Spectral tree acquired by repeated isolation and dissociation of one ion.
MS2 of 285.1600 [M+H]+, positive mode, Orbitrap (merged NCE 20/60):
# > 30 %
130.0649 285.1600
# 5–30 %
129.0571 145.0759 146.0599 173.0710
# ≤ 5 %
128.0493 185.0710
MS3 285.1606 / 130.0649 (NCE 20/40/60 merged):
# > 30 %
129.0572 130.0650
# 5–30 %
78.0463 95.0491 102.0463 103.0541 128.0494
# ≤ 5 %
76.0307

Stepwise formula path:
C17H21N2O2+, minus C8H13NO2 gives C9H8N+
Formula: C17H20N2O2
Smiles: O=C(NCC1(CO)CCCC1)c1ccnc2ccccc12
